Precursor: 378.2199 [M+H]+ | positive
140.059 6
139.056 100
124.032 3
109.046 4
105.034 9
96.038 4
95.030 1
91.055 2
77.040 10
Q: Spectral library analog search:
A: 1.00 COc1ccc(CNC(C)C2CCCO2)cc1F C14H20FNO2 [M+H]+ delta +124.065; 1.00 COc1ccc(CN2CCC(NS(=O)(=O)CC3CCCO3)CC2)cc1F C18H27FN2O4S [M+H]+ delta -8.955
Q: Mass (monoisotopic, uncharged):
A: 377.2115
Q: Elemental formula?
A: C20H28FN3O3
Q: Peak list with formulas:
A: 139.056 C8H8FO+, 109.046 C7H6F+
Q: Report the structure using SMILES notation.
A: COc1ccc(CN2CCN(C(=O)C3CCN(C(C)=O)CC3)CC2)cc1F
Q: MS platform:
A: Bruker timsTOF Pro 2
Q: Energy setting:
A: 60 eV
Q: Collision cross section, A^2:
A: 184.3
